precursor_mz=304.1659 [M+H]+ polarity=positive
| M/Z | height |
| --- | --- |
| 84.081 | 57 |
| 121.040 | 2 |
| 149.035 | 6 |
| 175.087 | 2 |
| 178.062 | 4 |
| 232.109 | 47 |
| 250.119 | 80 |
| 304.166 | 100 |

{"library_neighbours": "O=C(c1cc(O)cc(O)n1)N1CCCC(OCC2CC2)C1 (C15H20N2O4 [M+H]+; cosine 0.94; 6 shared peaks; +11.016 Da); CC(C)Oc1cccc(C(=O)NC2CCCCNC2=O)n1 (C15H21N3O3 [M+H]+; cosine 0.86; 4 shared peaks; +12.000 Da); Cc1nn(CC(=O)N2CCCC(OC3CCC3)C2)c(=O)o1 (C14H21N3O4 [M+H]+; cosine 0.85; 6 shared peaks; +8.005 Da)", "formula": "C16H21N3O3", "smiles": "NC(=O)c1ccc(C(=O)N2CCCC(OCC3CC3)C2)nc1", "instrument": "Bruker timsTOF Pro 2", "collision_energy": "20 eV", "ccs": "170.4"}
